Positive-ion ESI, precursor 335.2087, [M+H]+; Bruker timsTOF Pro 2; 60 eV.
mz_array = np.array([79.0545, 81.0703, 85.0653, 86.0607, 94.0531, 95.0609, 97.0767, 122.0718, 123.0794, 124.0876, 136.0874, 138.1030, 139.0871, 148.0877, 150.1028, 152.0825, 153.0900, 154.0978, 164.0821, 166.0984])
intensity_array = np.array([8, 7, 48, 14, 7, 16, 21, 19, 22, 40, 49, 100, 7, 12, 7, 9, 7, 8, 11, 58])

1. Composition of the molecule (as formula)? C17H26N4O3
2. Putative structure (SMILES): CN(C)c1nccc(C2CN(C(=O)CC3CCCCO3)CCO2)n1
